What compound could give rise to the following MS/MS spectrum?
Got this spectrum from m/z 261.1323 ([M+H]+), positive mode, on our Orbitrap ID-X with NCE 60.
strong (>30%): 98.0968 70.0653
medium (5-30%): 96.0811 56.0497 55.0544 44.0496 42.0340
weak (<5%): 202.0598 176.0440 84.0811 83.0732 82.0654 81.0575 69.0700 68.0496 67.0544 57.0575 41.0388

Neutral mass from [M+H]+: 261.1323 - 1.0073 = 260.1250 Da.
Formula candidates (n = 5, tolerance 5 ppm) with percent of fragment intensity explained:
C11H15F3N4 +0.5 ppm, 99%
C9H12N10 +1.5 ppm, 99%
C13H21FO2S +1.5 ppm, 6%
C12H20O6 -3.7 ppm, 6%
C8H16F4N4O -3.8 ppm, 94%
Although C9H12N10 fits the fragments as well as C11H15F3N4 does, the formula is C11H15F3N4 (+0.5 ppm, RDBE 5).
Main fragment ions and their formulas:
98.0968 C6H12N+, loss of C5H4F3N3
96.0811 C6H10N+, loss of C5H6F3N3
84.0811 C5H10N+, loss of C6H6F3N3
70.0653 C4H8N+, loss of C7H8F3N3; pyrrolinium (proline/pyrrolidine immonium)
56.0497 C3H6N+, loss of C8H10F3N3
55.0544 C4H7+, loss of C7H9F3N4
44.0496 C2H6N+, loss of C9H10F3N3
42.0340 C2H4N+, loss of C9H12F3N3
The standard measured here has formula C11H15F3N4 and structure CN1CCCC1CNc1nccc(C(F)(F)F)n1.
